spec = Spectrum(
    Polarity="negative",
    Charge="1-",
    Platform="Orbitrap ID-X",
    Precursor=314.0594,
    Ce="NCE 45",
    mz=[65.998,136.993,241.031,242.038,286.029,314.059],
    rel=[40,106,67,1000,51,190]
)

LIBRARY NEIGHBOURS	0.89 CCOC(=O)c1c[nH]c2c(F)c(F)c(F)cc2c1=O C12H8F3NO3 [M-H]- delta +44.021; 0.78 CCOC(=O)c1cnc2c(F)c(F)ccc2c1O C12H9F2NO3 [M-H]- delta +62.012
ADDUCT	[M-H]-
CANDIDATE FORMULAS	C9H14N7O2PS (-0.2 ppm), C10H14ClN7OS (-0.7 ppm), C12H17ClF3NOS (-1.5 ppm), C15H13N3O3S (-3.4 ppm), C12H15Cl2N5O (+4.2 ppm); 31 CHNOPSFCl formulas within 5 ppm
FORMULA	C15H13N3O3S
NEUTRAL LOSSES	C2H4 (ethylene) to 286.029
RDBE	11
GROUPS	ester; pyridine; thiophene; pyrimidine
SMILES	CCOC(=O)c1sc2nc(-c3ccncc3)[nH]c(=O)c2c1C
